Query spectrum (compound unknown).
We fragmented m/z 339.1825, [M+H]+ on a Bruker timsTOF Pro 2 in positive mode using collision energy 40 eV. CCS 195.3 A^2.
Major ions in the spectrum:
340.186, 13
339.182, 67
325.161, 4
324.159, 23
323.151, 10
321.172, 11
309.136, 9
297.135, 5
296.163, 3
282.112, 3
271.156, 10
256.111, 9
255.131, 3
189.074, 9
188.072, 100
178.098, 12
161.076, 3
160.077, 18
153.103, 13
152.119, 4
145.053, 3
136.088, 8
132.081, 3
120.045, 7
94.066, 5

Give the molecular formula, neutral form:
C19H22N4O2
Structure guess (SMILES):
CC(C)(C)c1ncc(NC(=O)c2cccc(NC(=O)C3CC3)c2)cn1
